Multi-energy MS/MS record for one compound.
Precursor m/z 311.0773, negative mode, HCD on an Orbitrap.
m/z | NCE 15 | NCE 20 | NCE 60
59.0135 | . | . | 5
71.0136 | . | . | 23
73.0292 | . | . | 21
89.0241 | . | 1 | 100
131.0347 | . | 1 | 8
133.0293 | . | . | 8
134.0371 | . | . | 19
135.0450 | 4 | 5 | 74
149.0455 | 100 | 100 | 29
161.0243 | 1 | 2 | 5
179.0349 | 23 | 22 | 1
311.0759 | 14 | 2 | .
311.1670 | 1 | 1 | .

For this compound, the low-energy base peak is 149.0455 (C5H9O5-) and the high-energy base peak is 89.0241 (C3H5O3-).
Which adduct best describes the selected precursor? [M-H]-
Composition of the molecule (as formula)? C14H16O8
Annotation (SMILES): CC(O)(C(=O)O)C(O)COC(=O)C=Cc1ccc(O)c(O)c1
Compound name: 4-[(E)-3-(3,4-dihydroxyphenyl)prop-2-enoyl]oxy-2,3-dihydroxy-2-methylbutanoic acid
